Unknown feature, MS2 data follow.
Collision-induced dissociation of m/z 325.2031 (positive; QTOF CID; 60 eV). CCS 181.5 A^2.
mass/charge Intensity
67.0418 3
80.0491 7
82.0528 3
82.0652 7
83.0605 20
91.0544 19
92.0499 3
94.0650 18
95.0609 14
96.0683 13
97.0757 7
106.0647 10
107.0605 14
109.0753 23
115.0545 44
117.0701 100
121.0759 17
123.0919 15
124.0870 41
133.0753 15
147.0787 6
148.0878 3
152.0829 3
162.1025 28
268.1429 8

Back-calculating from [M+H]+, 325.2031 - 1.0073 yields a neutral mass of 324.1958 Da.
formula_candidates=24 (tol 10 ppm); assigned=C19H24N4O; error=+2.5 ppm; rdbe=10
Fragment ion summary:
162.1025 C9H12N3+, loss of C10H13NO
124.0870 C6H10N3+, loss of C13H15NO
117.0701 C9H9+, loss of C10H16N4O
115.0545 C9H7+, loss of C10H18N4O
109.0753 C6H9N2+, loss of C13H16N2O
91.0544 C7H7+, loss of C12H18N4O; benzyl/tropylium
83.0605 C4H7N2+, loss of C15H18N2O
Here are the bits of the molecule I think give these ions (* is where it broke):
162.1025 *C1CN(C)CC1c1cncn1C
117.0701 *C1Cc2ccccc2C1
115.0545 *C1Cc2ccccc2C1
109.0753 *CC(*)c1cncn1C
This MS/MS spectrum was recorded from c1ccc2c(c1)CC(C(=O)NC1CN(C)CC1c1cncn1C)C2, which has the formula C19H24N4O.
